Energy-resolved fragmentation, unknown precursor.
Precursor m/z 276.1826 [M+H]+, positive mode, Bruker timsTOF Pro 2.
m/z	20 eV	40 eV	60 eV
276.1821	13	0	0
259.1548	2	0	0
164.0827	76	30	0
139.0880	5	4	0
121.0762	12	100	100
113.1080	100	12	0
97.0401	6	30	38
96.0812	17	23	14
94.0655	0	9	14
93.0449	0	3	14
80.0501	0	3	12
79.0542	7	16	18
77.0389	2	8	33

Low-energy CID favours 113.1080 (C6H13N2+), whereas high-energy CID favours 121.0762 (C7H9N2+).
1. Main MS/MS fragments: 164.0827 C8H10N3O+, 121.0762 C7H9N2+, 113.1080 C6H13N2+, 97.0401 C4H5N2O+, 96.0812 C6H10N+, 94.0655 C6H8N+, 93.0449 C5H5N2+, 80.0501 C5H6N+
2. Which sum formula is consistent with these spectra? C14H21N5O
3. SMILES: Cc1cnc(CCNC(=O)N2CC3CCC3(N)C2)cn1
